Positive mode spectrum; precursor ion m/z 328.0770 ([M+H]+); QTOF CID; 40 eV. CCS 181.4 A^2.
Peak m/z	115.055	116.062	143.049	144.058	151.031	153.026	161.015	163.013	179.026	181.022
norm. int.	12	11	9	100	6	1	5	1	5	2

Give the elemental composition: C15H18ClNO3S. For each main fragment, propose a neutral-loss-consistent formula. 179.026 C10H8ClO+, 151.031 C9H8Cl+, 143.049 C10H7O+, 116.062 C9H8+, 115.055 C9H7+. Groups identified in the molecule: amide; sulfone; benzene ring; aryl chloride. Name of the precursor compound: 2-(4-chlorophenyl)-N-(1,1-dioxo-1lambda6-thian-4-yl)cyclopropane-1-carboxamide. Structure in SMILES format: O=C(NC1CCS(=O)(=O)CC1)C1CC1c1ccc(Cl)cc1.
